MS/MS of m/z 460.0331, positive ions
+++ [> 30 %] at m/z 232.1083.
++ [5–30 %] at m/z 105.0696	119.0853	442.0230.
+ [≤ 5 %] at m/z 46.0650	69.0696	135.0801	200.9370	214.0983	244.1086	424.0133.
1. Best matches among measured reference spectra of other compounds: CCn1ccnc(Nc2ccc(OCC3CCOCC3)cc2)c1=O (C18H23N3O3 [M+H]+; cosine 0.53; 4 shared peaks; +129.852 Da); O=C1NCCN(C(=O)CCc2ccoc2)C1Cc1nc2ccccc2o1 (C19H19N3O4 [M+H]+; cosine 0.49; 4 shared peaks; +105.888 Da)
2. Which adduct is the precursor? [M+H]+
3. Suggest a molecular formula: C20H18BrN3O3S
4. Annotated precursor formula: C20H19BrN3O3S+
5. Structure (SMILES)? c1ccccc1CCn1cc(NC(=O)CSc2ccc(Br)cc2)c(C(=O)O)n1
6. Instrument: Orbitrap ID-X
7. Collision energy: NCE 20
